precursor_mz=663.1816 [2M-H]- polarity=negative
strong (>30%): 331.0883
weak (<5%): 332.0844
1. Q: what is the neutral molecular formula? C15H16N4O3S
2. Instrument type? Bruker timsTOF Pro 2
3. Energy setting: 20 eV
4. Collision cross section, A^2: 233.4
